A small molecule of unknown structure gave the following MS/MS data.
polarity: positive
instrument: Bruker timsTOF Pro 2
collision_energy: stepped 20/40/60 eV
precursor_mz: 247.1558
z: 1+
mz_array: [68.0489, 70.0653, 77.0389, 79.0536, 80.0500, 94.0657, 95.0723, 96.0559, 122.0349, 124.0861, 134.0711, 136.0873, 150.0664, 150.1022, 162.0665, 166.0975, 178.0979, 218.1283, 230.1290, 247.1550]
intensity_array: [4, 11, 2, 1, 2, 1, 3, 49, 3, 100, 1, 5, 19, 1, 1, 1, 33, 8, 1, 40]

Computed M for [M+H]+: 247.1558 - 1.0073 = 246.1485
Candidates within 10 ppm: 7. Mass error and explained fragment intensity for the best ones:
C13H18N4O +1.9 ppm, 100%
C10H19FN4O2 -2.8 ppm, 70%
C11H23N2O2P -4.8 ppm, 9%
C12H23ClN2O -5.6 ppm, 7%
The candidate C13H18N4O wins on explained fragment intensity; error +1.9 ppm, RDBE 7.
Given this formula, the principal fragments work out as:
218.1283 C12H16N3O+, loss of CH3N
178.0979 C9H12N3O+, loss of C4H7N
150.0664 C7H8N3O+, loss of C6H11N
136.0873 C7H10N3+, loss of C6H9NO
124.0861 C6H10N3+, loss of C7H9NO
96.0559 C4H6N3+, loss of C9H13NO
70.0653 C4H8N+, loss of C9H11N3O; pyrrolinium (proline/pyrrolidine immonium)
Possible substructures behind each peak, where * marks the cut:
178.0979 *CC(*)C(=O)N1CCCn2nccc21
150.0664 *C(=O)N1CCCn2nccc21
124.0861 *N1CCCn2nccc21
70.0653 *C1(*)CCNC1
Assigned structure O=C(C1CC12CCNC2)N1CCCn2nccc21; molecular formula C13H18N4O.
